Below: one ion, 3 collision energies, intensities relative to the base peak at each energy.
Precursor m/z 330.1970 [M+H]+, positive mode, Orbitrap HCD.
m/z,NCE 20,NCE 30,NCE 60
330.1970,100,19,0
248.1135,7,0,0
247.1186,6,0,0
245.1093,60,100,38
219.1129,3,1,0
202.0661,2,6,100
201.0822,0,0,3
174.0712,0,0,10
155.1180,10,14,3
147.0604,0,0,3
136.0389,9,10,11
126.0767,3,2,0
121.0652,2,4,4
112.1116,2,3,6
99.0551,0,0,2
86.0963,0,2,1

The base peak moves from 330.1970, C19H25FN3O+, at the lowest energy to 202.0661, C12H9FNO+, at the highest.
Fragments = 245.1093 C14H14FN2O+, 202.0661 C12H9FNO+, 174.0712 C11H9FN+, 155.1180 C8H15N2O+
Formula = C19H24FN3O
Smiles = Fc1ccc(-c2cc(C(=O)NCCN3CCCCC3)n(C)c2)cc1
Name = 4-(4-FLUOROPHENYL)-1-METHYL-N-[2-(PIPERIDIN-1-YL)ETHYL]-1H-PYRROLE-2-CARBOXAMIDE
